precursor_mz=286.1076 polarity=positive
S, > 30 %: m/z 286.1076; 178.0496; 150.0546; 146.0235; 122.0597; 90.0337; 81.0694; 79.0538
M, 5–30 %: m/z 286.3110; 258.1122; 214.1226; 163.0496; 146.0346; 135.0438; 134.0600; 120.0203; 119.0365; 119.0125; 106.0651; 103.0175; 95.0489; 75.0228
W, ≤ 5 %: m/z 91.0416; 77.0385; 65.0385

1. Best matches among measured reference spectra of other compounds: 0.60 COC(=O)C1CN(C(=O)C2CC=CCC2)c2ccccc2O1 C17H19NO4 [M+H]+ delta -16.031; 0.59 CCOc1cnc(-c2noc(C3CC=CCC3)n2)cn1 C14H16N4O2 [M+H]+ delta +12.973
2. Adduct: [M+H-H2O]+
3. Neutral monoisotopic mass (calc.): 303.1107
4. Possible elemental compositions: C8H19ClFN5O4 (-0.2 ppm), C16H17NO5 (+0.7 ppm), C9H23ClN3O4P (-1.9 ppm), C10H18N5O4P (+4.1 ppm); 18 CHNOPSFCl formulas within 5 ppm
5. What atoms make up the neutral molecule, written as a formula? C16H17NO5
6. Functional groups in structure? carboxylic acid; ester; amide; methoxy; benzene ring
7. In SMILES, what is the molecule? COC(=O)c1ccc(NC(=O)C2CC=CCC2C(=O)O)cc1
8. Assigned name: 6-{[4-(methoxycarbonyl)anilino]carbonyl}-3-cyclohexene-1-carboxylic acid
9. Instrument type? Orbitrap ID-X, MSn scans merged into one pseudo-MS2
10. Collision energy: merged NCE 20/30/40/60
